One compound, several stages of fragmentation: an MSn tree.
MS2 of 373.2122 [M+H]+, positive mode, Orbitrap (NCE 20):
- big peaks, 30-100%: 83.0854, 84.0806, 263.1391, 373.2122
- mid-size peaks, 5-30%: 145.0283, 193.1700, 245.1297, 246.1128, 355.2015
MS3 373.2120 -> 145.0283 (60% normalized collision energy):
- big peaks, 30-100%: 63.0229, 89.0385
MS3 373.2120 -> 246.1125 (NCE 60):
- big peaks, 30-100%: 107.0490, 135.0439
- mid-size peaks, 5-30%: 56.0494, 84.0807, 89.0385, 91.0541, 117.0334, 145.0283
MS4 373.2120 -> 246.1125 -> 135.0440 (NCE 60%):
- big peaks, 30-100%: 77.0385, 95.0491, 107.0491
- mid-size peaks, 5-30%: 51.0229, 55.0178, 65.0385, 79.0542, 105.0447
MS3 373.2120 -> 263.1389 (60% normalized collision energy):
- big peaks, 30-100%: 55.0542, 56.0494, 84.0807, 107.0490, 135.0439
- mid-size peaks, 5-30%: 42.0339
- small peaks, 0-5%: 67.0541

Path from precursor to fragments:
C21H29N2O4+ -(C12H24N2O2)-> C9H5O2+
C21H29N2O4+ -(C7H13NO)-> C14H16NO3+ -(C6H9NO)-> C8H7O2+
C21H29N2O4+ -(C7H10O)-> C14H19N2O3+
1. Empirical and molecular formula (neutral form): C21H28N2O4
2. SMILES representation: O=C(O)c1ccc(CC(=O)N2CCC(NC(=O)C3CCCCC3)CC2)cc1
